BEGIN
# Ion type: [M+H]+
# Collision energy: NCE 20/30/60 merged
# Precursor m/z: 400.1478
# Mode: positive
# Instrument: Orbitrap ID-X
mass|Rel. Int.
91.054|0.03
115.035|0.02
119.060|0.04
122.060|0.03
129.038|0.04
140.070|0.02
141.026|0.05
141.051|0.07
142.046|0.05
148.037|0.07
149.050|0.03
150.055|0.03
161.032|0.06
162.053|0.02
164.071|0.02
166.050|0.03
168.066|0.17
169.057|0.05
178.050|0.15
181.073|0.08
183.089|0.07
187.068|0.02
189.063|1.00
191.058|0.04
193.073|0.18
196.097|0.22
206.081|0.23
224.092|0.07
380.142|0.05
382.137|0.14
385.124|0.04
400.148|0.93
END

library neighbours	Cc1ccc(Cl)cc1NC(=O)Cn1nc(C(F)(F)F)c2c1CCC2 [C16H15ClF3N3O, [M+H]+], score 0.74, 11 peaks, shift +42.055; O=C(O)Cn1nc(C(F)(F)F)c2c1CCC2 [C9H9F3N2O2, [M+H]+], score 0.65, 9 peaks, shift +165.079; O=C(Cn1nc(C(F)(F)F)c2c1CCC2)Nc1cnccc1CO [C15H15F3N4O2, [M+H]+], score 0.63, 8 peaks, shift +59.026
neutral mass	399.1406
candidate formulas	C18H20F3N3O4 (-0.2 ppm), C19H24F2NO4P (-1.4 ppm), C14H24F6NO3P (+1.8 ppm), C15H21N5O8 (+3.8 ppm); 70 CHNOPSFCl formulas within 5 ppm
formula	C18H20F3N3O4
rdbe	9
smiles	C(F)(F)(F)c1nn(CC(=O)Nc2cc(OC)c(OC)c(OC)c2)c2c1CCC2
